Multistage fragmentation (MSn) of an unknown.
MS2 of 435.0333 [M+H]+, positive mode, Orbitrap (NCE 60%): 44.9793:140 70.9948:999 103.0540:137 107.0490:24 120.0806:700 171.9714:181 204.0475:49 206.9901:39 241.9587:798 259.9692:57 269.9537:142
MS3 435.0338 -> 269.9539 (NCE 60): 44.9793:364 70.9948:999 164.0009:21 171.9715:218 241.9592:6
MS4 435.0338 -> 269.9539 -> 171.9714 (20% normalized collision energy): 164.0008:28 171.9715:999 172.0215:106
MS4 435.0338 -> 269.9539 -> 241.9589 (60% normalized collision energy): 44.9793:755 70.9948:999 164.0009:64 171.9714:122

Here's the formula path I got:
C20H17Cl2N2O3S+ -(C9H11NO2)-> C11H6Cl2NOS+ -(CO)-> C10H6Cl2NS+
FORMULA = C20H16Cl2N2O3S
SMILES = O=C(Cc1csc(-c2c(Cl)cccc2Cl)n1)NC(Cc1ccccc1)C(=O)O
